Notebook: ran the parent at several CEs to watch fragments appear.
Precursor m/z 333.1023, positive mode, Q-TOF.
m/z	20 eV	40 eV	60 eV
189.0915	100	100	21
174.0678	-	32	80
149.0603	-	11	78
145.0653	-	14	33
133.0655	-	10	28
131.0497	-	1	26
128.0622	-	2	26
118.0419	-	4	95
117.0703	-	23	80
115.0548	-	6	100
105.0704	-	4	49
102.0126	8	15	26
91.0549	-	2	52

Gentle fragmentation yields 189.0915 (C12H13O2+) as the main ion, while stronger fragmentation makes 115.0548 (C9H7+) the main ion.
{"adduct": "[M+H]+", "fragments": "189.0915 C12H13O2+; 149.0603 C9H9O2+; 145.0653 C10H9O+; 133.0655 C9H9O+; 131.0497 C9H7O+; 128.0622 C10H8+; 117.0703 C9H9+; 115.0548 C9H7+", "formula": "C15H16N4O3S", "smiles": "O=C(Nc1cnns1)NC(c1ccc2c(c1)OCCO2)C1CC1"}
